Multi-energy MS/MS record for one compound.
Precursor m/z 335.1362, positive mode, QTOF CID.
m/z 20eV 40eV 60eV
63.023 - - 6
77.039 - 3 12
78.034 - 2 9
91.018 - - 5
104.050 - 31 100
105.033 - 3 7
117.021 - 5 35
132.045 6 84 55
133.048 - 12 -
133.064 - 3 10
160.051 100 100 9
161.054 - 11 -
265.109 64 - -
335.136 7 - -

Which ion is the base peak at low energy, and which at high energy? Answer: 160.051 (C8H6N3O+) and 104.050 (C7H6N+), respectively.
Adduct	[M+H]+
Fragments	265.109 C15H13N4O+; 160.051 C8H6N3O+; 132.045 C8H6NO+; 104.050 C7H6N+; 77.039 C6H5+
Formula	C16H14N8O
Smiles	Cn1nnc2cc(C(=O)Nc3ccc(Cc4nnn[nH]4)cc3)ccc21
